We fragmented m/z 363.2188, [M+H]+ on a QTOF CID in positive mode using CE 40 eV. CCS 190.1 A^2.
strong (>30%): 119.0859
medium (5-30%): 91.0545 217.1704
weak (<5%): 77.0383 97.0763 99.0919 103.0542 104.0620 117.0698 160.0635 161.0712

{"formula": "C22H26N4O", "smiles": "Cc1ccc(C)c(CN2CCN(Cc3nc4ccccc4c(=O)[nH]3)CC2)c1", "name": "2-({4-[(2,5-dimethylphenyl)methyl]piperazin-1-yl}methyl)-3,4-dihydroquinazolin-4-one"}
